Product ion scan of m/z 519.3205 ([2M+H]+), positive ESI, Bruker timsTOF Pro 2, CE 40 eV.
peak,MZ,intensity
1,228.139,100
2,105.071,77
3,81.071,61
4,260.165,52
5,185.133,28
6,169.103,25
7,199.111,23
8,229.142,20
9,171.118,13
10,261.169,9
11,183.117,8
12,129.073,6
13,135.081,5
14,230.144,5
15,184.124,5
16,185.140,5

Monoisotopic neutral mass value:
259.1572
Proposed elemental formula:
C16H21NO2
Fragment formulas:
260.165 C16H22NO2+, 228.139 C15H18NO+, 199.111 C14H15O+, 135.081 C9H11O+, 105.071 C8H9+, 81.071 C6H9+
Identify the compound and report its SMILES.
COCc1cccc(CNC(=O)CC2C=CCC2)c1
